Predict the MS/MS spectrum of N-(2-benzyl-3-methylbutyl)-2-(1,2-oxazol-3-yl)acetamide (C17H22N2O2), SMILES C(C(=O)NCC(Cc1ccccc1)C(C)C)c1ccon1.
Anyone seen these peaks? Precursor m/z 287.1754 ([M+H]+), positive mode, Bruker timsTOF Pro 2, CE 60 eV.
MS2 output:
110.0242; 4 "C5H4NO2+"
105.0707; 17 "C8H9+"
103.0548; 6 "C8H7+"
91.0548; 100 "C7H7+"
82.0295; 8 "C4H4NO+"
79.0547; 5 "C6H7+"
77.0393; 6 "C6H5+"
